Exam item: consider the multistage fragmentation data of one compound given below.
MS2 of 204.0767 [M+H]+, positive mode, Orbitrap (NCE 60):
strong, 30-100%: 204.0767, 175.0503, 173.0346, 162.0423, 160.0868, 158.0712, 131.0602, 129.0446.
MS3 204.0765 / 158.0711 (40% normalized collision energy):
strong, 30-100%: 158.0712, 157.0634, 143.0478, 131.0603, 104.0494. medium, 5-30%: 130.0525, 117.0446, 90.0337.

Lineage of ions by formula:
C10H10N3O2+, minus CH2O2 gives C9H8N3+
1. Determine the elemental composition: C10H9N3O2
2. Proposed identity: 4-(methylamino)quinazoline-7-carboxylic acid
3. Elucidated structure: CNc1ncnc2cc(C(=O)O)ccc12
